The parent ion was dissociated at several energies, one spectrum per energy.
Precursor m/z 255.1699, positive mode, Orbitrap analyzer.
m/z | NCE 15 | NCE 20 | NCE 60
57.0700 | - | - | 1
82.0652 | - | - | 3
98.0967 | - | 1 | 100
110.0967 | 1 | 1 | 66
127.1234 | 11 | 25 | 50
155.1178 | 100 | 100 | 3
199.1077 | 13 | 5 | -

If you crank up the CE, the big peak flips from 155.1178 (C8H15N2O+) to 98.0967 (C6H12N+).
What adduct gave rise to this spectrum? [M+H]+
Dominant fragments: 199.1077 C9H15N2O3+, 155.1178 C8H15N2O+, 127.1234 C7H15N2+, 110.0967 C7H12N+, 98.0967 C6H12N+
Best-fit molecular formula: C13H22N2O3
Which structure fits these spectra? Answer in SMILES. N1(C(=O)OC(C)(C)C)CCCCC12CCNC2=O
